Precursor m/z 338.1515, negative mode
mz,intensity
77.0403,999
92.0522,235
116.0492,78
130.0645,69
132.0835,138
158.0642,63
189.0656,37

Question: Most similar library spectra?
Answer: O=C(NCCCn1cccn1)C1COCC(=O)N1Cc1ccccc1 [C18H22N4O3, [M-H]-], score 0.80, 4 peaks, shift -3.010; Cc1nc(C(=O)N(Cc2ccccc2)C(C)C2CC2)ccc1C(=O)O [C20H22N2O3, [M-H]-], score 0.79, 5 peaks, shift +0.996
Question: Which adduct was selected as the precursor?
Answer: [M-H]-
Question: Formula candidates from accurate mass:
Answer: C19H21N3O3 (+1.4 ppm), C17H26NO4P (-3.4 ppm), C13H23F2N3O5 (-5.3 ppm), C17H18FN7 (-5.9 ppm), C11H22FN5O6 (+9.9 ppm); 46 CHNOPSFCl formulas within 10 ppm
Question: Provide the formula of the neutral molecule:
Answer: C19H21N3O3
Question: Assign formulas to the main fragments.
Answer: 158.0642 C10H8NO-; 132.0835 C9H10N-; 92.0522 C6H6N-; 77.0403 C6H5-
Question: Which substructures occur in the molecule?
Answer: amide, lactam, benzene ring, pyridine, morpholine
Question: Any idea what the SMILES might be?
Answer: N(CCc1cccnc1)C(=O)C1COCC(=O)N1Cc1ccccc1
Question: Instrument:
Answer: Bruker timsTOF Pro 2
Question: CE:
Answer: 60 eV
Question: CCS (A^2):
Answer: 183.0
